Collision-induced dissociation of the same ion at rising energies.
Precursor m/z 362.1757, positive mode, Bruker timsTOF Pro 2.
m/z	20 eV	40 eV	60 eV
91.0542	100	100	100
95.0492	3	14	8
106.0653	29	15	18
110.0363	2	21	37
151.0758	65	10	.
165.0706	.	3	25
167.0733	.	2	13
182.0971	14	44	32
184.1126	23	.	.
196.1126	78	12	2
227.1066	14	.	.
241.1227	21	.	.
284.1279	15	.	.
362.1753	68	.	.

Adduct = [M+H]+
Formula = C23H23NO3
Smiles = CCOc1ccc(OCC(=O)Nc2ccccc2Cc2ccccc2)cc1
Name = N-(2-benzylphenyl)-2-(4-ethoxyphenoxy)acetamide
